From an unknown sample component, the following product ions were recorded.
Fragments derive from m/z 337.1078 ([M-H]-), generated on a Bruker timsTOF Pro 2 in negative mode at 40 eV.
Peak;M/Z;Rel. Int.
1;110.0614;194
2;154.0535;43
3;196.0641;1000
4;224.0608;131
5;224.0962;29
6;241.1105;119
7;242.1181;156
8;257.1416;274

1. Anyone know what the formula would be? C15H19ClN4O3
2. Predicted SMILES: CC(NC(=O)c1nc(N2CCCC2)ncc1Cl)(C(=O)O)C1CC1
